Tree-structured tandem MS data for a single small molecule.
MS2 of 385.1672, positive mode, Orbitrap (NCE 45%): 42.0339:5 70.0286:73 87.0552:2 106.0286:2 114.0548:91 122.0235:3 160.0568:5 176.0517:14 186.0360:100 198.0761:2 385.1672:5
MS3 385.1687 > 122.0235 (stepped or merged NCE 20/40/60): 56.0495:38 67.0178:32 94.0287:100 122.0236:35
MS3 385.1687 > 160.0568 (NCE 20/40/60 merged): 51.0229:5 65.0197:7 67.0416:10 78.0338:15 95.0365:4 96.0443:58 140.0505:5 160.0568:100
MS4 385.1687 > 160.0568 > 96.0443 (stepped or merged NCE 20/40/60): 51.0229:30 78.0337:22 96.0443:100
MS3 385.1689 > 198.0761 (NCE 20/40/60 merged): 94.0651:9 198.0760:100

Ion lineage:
C17H23F2N4O4+ -(C11H19F2N3O2)-> C6H4NO2+
C17H23F2N4O4+ -(C10H15N3O3)-> C7H8F2NO+ -(C2H2F2)-> C5H6NO+
Fragmented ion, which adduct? [M+H]+
Q: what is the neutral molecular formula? C17H22F2N4O4
In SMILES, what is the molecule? C1COCCN1C(=O)N1CCN(C(=O)c2ccnc(OCC(F)F)c2)CC1
Assigned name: 4-{4-[2-(2,2-difluoroethoxy)pyridine-4-carbonyl]piperazine-1-carbonyl}morpholine
